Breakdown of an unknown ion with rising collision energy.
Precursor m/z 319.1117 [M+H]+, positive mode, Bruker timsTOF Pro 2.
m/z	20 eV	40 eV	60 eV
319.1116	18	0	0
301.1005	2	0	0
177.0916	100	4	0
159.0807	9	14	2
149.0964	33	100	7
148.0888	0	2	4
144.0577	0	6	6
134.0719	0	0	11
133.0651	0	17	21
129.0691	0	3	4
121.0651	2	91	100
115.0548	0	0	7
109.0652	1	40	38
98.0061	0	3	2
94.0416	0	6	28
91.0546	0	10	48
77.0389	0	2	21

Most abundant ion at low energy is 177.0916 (C11H13O2+); at high energy it is 121.0651 (C8H9O+).
- Exercise: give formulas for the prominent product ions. 177.0916 C11H13O2+, 159.0807 C11H11O+, 149.0964 C10H13O+, 134.0719 C9H10O+, 133.0651 C9H9O+, 121.0651 C8H9O+, 109.0652 C7H9O+, 94.0416 C6H6O+
- Empirical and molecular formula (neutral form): C16H18N2O3S
- What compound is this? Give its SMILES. COc1ccc(C2(C(=O)NCc3nccs3)CC(O)C2)cc1
